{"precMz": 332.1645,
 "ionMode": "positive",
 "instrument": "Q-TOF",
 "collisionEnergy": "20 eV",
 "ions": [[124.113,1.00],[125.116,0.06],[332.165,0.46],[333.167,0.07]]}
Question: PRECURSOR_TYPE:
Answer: [M+H]+
Question: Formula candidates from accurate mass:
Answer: C11H26FN3O5S (-1.5 ppm), C14H25N3O4S (+2.0 ppm), C17H22ClN5 (+2.6 ppm), C15H26FN3S2 (+6.1 ppm), C14H25F4NOS (-6.3 ppm); 43 CHNOPSFCl formulas within 10 ppm
Question: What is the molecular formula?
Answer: C17H22ClN5
Question: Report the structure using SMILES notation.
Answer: CN1C2CCC1CC(NCc1cnn(-c3ccc(Cl)cc3)n1)C2
